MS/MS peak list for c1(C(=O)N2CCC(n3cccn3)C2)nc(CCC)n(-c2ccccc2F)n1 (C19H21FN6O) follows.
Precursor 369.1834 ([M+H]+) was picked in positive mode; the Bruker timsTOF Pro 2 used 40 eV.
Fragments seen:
# m/z (Th)	Relative
96.0451	4.0
135.0359	10.9
163.0310	3.6
206.1095	4.2
232.0886	100.0
250.1001	5.6
301.1469	21.7
CCS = 187.7
